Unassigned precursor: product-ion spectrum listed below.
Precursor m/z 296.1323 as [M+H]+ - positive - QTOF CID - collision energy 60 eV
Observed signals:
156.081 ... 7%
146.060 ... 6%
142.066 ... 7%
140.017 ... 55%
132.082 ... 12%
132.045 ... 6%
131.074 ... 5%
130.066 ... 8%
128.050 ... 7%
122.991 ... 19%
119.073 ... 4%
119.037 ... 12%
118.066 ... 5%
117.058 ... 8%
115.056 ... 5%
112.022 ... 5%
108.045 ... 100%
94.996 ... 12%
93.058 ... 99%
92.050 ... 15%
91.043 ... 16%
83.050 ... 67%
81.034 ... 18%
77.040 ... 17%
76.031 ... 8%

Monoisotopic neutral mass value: 295.1242. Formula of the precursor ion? C15H22NO3S+. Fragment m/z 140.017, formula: C6H6NOS+. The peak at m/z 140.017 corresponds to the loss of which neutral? C9H16O2. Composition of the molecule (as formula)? C15H21NO3S. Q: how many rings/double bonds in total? 6. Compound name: 2-methyl-N-[4-(2-methylpropane-2-sulfonyl)phenyl]cyclopropane-1-carboxamide. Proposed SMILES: CC1CC1C(=O)Nc1ccc(S(=O)(=O)C(C)(C)C)cc1.
